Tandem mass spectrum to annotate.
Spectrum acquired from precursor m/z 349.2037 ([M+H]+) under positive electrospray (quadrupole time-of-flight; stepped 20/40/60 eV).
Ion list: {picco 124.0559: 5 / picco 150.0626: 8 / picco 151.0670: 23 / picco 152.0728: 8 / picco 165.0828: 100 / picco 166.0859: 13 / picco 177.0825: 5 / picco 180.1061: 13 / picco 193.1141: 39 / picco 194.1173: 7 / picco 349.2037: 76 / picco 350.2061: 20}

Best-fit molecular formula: C18H25FN4O2. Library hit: 1-(4-acetylpiperazin-1-yl)-2-(8-fluoro-5-methyl-2,3,4,5-tetrahydro-1H-1,5-benzodiazepin-1-yl)ethan-1-one. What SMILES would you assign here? O=C(CN1CCCN(C)c2ccc(F)cc21)N1CCN(C(C)=O)CC1.
